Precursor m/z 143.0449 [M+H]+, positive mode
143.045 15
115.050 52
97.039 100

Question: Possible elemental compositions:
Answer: C3H8F2N2S (0.0 ppm), C5H6N2O3 (-1.5 ppm)
Question: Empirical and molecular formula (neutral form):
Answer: C5H6N2O3
Question: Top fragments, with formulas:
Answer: 115.050 C4H7N2O2+; 97.039 C4H5N2O+
Question: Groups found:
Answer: carboxylic acid; lactam
Question: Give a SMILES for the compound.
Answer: O=C(O)CC1=NNC(=O)C1
Question: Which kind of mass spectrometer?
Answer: Orbitrap ID-X
Question: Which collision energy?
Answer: 20% (normalized)
